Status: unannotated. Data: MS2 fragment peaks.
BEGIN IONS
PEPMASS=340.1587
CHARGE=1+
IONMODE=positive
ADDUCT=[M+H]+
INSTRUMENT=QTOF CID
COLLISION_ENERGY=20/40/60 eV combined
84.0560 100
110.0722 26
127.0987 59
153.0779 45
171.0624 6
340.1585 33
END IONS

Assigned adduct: [M+H]+. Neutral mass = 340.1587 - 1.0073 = 339.1514 Da.
Mass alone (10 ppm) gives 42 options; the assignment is C15H19F2N5O2, error +2.2 ppm, RDBE 8.
Major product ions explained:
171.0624 C9H9F2O+, loss of C6H11N5O
127.0987 C5H11N4+, loss of C10H9F2NO2
84.0560 C3H6N3+, loss of C12H14F2N2O2
Substructure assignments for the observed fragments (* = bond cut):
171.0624 *Cc1cccc(OCC(F)F)c1
127.0987 *NC(C)c1nncn1C
84.0560 *c1nncn1C
Best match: 1-{[3-(2,2-difluoroethoxy)phenyl]methyl}-3-[1-(4-methyl-4H-1,2,4-triazol-3-yl)ethyl]urea (C15H19F2N5O2), SMILES CC(NC(=O)NCc1cccc(OCC(F)F)c1)c1nncn1C
